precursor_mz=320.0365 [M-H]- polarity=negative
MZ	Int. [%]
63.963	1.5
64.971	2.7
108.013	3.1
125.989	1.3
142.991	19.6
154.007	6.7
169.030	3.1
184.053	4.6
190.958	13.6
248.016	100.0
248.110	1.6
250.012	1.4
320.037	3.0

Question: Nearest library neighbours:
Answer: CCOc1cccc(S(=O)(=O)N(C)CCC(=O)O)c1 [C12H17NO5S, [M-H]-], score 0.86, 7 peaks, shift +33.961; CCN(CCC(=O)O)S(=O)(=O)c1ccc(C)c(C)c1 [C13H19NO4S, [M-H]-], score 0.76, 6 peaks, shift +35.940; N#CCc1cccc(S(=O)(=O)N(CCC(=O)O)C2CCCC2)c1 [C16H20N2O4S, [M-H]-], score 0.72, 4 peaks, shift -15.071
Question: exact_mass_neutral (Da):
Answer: 321.0438
Question: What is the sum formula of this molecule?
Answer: C12H16ClNO5S
Question: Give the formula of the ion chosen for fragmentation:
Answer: C12H15ClNO5S-
Question: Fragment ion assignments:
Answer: 248.016 C9H11ClNO3S-, 190.958 C6H4ClO3S-, 108.013 C2H6NO2S-
Question: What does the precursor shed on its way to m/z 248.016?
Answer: C3H4O2
Question: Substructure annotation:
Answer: carboxylic acid; methoxy; sulfonamide; benzene ring; aryl chloride
Question: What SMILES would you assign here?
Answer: CCN(CCC(=O)O)S(=O)(=O)c1ccc(Cl)c(OC)c1
Question: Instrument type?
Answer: Bruker timsTOF Pro 2
Question: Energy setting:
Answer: 20/40/60 eV combined
Question: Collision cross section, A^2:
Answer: 166.3
